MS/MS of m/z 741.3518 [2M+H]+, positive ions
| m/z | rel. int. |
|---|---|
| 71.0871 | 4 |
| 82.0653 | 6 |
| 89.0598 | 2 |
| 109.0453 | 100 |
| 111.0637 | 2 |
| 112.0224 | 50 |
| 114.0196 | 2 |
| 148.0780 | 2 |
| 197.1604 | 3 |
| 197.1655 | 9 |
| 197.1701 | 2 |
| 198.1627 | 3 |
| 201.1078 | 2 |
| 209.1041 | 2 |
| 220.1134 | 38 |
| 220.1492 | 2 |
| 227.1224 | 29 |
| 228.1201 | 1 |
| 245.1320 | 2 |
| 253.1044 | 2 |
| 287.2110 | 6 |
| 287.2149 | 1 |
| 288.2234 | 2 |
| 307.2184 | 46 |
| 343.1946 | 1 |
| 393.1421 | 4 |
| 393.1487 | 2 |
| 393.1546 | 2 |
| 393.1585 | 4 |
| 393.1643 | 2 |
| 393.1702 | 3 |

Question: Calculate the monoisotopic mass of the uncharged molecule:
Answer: 370.1726
Question: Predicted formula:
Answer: C18H27FN2O3S
Question: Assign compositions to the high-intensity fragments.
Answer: 197.1655 C11H21N2O+; 109.0453 C7H6F+; 82.0653 C5H8N+
Question: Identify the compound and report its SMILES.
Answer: CC(C)C(C)NC(=O)C1CCN(S(=O)(=O)Cc2ccc(F)cc2)CC1
Question: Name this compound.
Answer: 1-[(4-fluorophenyl)methanesulfonyl]-N-(3-methylbutan-2-yl)piperidine-4-carboxamide
Question: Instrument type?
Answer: Bruker timsTOF Pro 2
Question: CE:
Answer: 60 eV
Question: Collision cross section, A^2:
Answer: 274.6
